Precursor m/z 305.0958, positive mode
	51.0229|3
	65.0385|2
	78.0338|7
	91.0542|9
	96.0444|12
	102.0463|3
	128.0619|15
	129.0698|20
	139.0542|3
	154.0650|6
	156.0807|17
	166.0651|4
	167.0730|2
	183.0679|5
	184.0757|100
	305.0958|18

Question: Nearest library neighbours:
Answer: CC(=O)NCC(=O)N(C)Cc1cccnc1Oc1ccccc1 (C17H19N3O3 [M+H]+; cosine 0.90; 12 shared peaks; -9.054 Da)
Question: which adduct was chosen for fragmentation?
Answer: [M+H]+
Question: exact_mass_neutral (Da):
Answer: 304.0882
Question: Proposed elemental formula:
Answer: C15H16N2O3S
Question: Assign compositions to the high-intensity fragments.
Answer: 184.0757 C12H10NO+; 183.0679 C12H9NO+; 166.0651 C12H8N+; 156.0807 C11H10N+; 154.0650 C11H8N+; 96.0444 C5H6NO+; 78.0338 C5H4N+
Question: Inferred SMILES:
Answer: O=S(=O)(NCc1cccnc1Oc1ccccc1)C1CC1
Question: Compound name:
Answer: N-[(2-PHENOXYPYRIDIN-3-YL)METHYL]CYCLOPROPANESULFONAMIDE
Question: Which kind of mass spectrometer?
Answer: Orbitrap ID-X, MSn scans merged into one pseudo-MS2
Question: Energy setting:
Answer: NCE 20/30/40/60 merged
